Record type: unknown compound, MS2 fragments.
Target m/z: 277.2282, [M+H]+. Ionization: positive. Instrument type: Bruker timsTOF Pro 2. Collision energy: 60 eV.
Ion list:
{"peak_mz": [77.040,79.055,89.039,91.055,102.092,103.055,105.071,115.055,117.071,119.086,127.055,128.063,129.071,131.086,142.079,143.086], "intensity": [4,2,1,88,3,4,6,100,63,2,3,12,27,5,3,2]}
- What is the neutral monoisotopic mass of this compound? 276.2202
- Give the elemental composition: C17H28N2O
- Best-matching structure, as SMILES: c1cccc(C2CC(NCC(O)CN(C)C)C2(C)C)c1
- Name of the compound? 1-[(2,2-dimethyl-3-phenylcyclobutyl)amino]-3-(dimethylamino)propan-2-ol
